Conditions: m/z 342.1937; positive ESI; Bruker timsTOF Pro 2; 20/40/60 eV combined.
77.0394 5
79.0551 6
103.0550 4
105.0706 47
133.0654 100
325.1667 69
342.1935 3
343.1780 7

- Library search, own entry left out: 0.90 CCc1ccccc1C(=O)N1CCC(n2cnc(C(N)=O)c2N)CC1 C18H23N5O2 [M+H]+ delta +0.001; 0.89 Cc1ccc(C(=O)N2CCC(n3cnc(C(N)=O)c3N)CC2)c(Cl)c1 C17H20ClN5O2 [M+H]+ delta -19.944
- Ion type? [M+H]+
- Formulas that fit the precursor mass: C15H32FNO2S2 (+1.7 ppm), C18H23N5O2 (+3.7 ppm), C10H27N7O4S (+5.6 ppm), C13H23F4N5O (+7.5 ppm); 30 CHNOPSFCl formulas within 10 ppm
- Give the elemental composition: C18H23N5O2
- Write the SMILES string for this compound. Cc1cccc(C)c1C(=O)N1CCC(n2cnc(C(N)=O)c2N)CC1
